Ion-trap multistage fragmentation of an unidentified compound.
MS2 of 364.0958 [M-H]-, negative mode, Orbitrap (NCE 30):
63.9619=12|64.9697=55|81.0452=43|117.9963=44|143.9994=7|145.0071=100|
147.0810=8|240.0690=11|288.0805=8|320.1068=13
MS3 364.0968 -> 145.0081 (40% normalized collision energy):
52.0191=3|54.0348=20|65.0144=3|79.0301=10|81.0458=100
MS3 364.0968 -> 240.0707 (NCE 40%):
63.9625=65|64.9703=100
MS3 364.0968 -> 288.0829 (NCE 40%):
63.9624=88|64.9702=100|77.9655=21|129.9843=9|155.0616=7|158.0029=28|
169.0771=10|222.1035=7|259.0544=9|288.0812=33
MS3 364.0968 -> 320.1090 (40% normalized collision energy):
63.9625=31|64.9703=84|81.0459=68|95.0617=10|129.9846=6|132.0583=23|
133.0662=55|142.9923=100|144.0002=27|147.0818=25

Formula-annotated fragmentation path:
C16H18N3O5S- -(C12H13NO3)-> C4H5N2O2S-
C16H18N3O5S- -(C5H4N2O2)-> C11H14NO3S-
C16H18N3O5S- -(C2H4O3)-> C14H14N3O2S-
C16H18N3O5S- -(CO2)-> C15H18N3O3S-
Question: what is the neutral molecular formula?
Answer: C16H19N3O5S
Question: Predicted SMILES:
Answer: COc1cccc(C2CCCN2S(=O)(=O)c2cnn(CC(=O)O)c2)c1
